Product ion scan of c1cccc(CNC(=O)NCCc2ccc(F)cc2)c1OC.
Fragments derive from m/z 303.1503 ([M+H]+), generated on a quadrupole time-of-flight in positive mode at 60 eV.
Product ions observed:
65.039 7 C5H5+
77.039 2 C6H5+
91.054 100 C7H7+
121.065 2 C8H9O+
